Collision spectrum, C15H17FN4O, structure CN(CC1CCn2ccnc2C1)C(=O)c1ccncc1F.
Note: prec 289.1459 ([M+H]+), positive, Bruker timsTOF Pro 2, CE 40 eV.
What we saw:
81.045 135 C4H5N2+
82.053 59 C4H6N2+
95.060 31 C5H7N2+
96.025 72 C5H3FN+
106.052 38 C6H6N2+
107.061 96 C6H7N2+
119.061 106
120.069 175 C7H8N2+
121.076 436 C7H9N2+
124.020 692 C6H3FNO+
133.077 95 C8H9N2+
135.092 999
223.099 333
228.093 30
243.105 26 C13H12FN4+
251.130 260 C15H15N4+
258.104 183 C14H13FN3O+
271.137 53 C15H16FN4+
289.147 494 C15H18FN4O+
CCS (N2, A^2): 163.4
